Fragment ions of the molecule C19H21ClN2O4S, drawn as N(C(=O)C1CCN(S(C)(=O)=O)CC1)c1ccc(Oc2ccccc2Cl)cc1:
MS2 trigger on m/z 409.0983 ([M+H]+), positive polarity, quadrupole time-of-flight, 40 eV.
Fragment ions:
mz: 82.0661; y: 8; annotation: C5H8N+,
mz: 83.0736; y: 5; annotation: C5H9N+,
mz: 84.0817; y: 51; annotation: C5H10N+,
mz: 93.0585; y: 3; annotation: C6H7N+,
mz: 108.0121; y: 27; annotation: C2H6NO2S+,
mz: 162.0590; y: 100; annotation: C6H12NO2S+,
mz: 220.0530; y: 15; annotation: C12H11ClNO+
Ion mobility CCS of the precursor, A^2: 197.2
